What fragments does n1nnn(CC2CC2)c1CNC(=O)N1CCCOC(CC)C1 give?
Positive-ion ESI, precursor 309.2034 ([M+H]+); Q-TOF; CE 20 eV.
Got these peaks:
130.1233	999	C7H16NO+
156.1027	585	C8H14NO2+
180.0890	456	C7H10N5O+
309.2036	173	C14H25N6O2+
84.0452	95	C4H6NO+
128.1078	80	C7H14NO+
255.1572	71	C10H19N6O2+
185.1295	33	C9H17N2O2+
100.0765	25	C5H10NO+
86.0974	23	C5H12N+
86.0609	21	C4H8NO+
